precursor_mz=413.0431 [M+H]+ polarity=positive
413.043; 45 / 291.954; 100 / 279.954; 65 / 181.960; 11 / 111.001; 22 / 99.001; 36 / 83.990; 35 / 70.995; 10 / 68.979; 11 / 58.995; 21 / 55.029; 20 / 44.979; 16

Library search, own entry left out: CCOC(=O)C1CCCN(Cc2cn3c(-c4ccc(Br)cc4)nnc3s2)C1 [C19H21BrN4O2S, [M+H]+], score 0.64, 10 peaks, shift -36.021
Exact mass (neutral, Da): 412.0357
Neutral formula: C19H17BrN4S
Peak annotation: 291.954 C11H7BrN3S+, 279.954 C10H7BrN3S+
Functional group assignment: secondary amine, benzene ring, thiazole, aryl bromide
Structure, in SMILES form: Brc1ccc(-c2nnc3sc(CNCCc4ccccc4)cn23)cc1
MS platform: Orbitrap ID-X, MSn scans merged into one pseudo-MS2
CE: merged NCE 20/30/40/60
